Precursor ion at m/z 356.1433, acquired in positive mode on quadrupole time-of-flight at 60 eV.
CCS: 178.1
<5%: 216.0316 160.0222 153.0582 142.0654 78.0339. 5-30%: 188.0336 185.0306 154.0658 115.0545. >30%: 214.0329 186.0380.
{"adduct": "[M+H]+", "formula": "C19H21N3O2S", "smiles": "CN(CC(=O)N1CCCC1)C(=O)c1ccc(Sc2ccccn2)cc1", "name": "N-methyl-N-[2-oxo-2-(pyrrolidin-1-yl)ethyl]-4-(pyridin-2-ylsulfanyl)benzamide"}
